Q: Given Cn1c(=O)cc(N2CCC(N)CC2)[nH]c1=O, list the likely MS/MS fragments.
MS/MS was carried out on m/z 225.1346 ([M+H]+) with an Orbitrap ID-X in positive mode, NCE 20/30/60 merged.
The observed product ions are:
**Big peaks (over 30%)** 154.0611; 208.1083; 225.1350
**Mid-size peaks (5 to 30%)** 55.0540; 56.0493; 68.0128; 84.0806; 151.0866
**Small peaks (up to 5%)** 70.0651; 82.0649; 97.0395; 99.0917
